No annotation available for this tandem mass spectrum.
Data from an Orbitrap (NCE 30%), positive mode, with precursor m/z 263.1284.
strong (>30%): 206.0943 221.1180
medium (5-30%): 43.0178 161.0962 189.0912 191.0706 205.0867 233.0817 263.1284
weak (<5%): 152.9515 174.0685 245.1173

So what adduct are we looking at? [M+H]+. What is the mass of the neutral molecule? 262.1205. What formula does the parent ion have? C15H19O4+. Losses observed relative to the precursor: C3H6O2 (C3H6O2 (methyl acetate or propionic acid)) to 189.0912. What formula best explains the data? C15H18O4. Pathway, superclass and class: Terpenoids / Sesquiterpenoids / Eudesmane sesquiterpenoids. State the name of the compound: 1-Dehydroperuvinine. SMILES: C=C1C(=O)OC2CC(C)C3=CC(=O)C(O)C3(C)CC12. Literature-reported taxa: Parthenium tomentosum.
